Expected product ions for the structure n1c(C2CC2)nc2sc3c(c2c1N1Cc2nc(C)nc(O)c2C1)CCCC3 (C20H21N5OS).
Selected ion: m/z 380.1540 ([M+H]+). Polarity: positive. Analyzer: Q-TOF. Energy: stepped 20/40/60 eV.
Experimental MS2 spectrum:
strong (>30%): 380.155 [C20H22N5OS+]
medium (5-30%): 242.075 [C13H12N3S+] 229.078 [C13H13N2S+]
weak (<5%): 363.128 [C20H19N4OS+] 352.148 296.093 294.106 244.088 243.082 228.060 [C12H10N3S+] 189.049 [C10H9N2S+] 107.061 [C6H7N2+]
